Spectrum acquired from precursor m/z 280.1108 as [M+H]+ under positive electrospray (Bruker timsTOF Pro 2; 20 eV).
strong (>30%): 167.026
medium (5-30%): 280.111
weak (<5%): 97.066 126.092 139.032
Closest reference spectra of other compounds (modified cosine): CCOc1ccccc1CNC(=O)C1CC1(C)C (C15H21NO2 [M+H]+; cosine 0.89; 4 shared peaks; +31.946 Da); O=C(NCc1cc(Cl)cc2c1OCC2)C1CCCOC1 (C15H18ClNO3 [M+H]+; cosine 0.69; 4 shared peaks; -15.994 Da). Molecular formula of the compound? C15H18ClNO2. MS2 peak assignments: 167.026 C9H8ClO+; 126.092 C7H12NO+; 97.066 C6H9O+. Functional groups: amide; benzene ring; aryl chloride. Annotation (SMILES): O=C(CC1CCC1)NCc1cc(Cl)cc2c1OCC2.
